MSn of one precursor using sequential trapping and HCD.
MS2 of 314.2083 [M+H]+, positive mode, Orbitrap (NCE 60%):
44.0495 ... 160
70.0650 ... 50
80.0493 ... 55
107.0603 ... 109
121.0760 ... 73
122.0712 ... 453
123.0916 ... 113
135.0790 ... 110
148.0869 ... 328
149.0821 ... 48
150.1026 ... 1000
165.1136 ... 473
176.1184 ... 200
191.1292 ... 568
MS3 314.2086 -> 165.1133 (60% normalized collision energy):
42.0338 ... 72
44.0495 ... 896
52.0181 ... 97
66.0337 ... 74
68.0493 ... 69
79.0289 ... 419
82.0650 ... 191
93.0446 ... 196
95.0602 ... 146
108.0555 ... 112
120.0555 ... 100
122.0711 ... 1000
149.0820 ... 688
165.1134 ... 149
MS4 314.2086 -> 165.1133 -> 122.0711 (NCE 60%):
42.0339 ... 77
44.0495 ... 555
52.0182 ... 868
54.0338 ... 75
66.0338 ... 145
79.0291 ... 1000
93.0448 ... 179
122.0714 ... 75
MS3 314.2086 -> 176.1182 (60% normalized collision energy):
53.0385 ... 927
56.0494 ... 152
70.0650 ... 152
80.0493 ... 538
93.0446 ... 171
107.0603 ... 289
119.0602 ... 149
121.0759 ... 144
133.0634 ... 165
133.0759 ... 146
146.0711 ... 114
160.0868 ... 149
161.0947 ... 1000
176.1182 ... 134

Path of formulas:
C16H24N7+ -(C8H11N3)-> C8H13N4+ -(C2H5N)-> C6H8N3+
C16H24N7+ -(C6H10N4)-> C10H14N3+
{"formula": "C16H23N7", "smiles": "CCc1cc(N2CCN(c3ccc(N(C)C)nn3)CC2)ncn1", "name": "6-[4-(6-Ethylpyrimidin-4-yl)piperazin-1-yl]-N,N-dimethylpyridazin-3-amine"}
